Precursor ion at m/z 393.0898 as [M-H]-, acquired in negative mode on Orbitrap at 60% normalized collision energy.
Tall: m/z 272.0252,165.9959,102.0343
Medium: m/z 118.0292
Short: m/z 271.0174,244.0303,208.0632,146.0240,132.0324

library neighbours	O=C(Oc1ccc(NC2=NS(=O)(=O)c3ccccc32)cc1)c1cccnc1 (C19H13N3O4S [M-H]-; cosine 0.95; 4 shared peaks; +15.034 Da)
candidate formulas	C11H24FN2O8PS (-1.1 ppm), C14H23N2O7PS (+1.8 ppm), C18H19ClF4O3 (+3.0 ppm), C21H18N2O4S (-4.2 ppm); 95 CHNOPSFCl formulas within 5 ppm
formula	C21H18N2O4S
fragments	272.0252 C13H8N2O3S-, 165.9959 C7H4NO2S-, 118.0292 C7H4NO-, 102.0343 C7H4N-
smiles	O=S1(=O)N=C(N(Cc2ccc(OC)cc2)c2ccc(O)cc2)c2ccccc21
